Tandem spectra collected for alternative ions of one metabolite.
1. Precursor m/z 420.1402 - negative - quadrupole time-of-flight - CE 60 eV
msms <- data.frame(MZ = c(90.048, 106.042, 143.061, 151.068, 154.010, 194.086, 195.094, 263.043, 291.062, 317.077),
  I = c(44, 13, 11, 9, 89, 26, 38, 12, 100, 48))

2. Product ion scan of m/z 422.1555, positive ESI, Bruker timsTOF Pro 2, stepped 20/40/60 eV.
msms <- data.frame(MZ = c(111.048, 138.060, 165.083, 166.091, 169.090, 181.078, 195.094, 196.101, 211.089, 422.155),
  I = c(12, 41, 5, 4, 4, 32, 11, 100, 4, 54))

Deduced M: 421.1475 from 420.1402 as [M-H]-; 421.1482 from 422.1555 as [M+H]+.
Neutral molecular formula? C20H24FN3O4S
Label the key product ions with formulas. from the [M+H]+ precursor, 195.094 C10H12FN2O+, 181.078 C9H10FN2O+, 165.083 C9H10FN2+
Canonical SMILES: c1cc(CCNC(C)=O)ccc1S(=O)(=O)Nc1cc(F)cc(N2CCOCC2)c1
